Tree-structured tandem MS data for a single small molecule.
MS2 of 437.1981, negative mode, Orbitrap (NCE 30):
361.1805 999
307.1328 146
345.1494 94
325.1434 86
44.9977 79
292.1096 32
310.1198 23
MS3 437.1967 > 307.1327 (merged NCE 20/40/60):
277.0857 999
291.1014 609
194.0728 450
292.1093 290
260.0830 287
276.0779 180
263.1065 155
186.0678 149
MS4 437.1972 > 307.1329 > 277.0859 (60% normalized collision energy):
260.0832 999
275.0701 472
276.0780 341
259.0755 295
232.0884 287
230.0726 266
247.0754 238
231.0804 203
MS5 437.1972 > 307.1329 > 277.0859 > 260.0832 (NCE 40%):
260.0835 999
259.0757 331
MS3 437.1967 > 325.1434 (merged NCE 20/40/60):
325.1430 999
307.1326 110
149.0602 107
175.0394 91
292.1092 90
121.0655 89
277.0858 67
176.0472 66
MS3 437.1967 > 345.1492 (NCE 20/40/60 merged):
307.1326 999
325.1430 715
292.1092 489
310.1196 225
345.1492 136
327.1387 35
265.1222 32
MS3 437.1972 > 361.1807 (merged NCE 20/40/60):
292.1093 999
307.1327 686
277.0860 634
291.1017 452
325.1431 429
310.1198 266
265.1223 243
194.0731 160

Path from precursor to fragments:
C23H30FO7- -(C3H11FO4)-> C20H19O3- -(C2H6)-> C18H13O3- -(HO)-> C18H12O2-
C23H30FO7- -(C3H9FO3)-> C20H21O4-
C23H30FO7- -(C2H4O3)-> C21H26FO4-
- Adduct: [M+HCOO]-
- Elemental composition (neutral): C22H29FO5
- Based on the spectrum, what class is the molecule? Hydroxysteroids
- Predicted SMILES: CC1CC2C3CCC4=CC(=O)C=CC4(C)C3(F)C(O)CC2(C)C1(O)C(=O)CO
